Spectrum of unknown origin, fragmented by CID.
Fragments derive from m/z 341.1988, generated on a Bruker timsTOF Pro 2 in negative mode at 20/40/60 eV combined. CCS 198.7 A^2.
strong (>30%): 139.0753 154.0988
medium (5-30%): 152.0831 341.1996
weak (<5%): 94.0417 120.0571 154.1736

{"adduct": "[M-H]-", "neutral_mass": "342.2056", "precursor_ion": "C19H25N4O2-", "fragments": "154.0988 C7H12N3O-; 152.0831 C7H10N3O-; 94.0417 C4H4N3-", "formula": "C19H26N4O2", "rdbe": "9", "groups": "methoxy, urea, benzene ring, pyrazole", "smiles": "n1c(CCOC)cc(NC(=O)NCC2(C)Cc3ccccc3C2)n1C"}
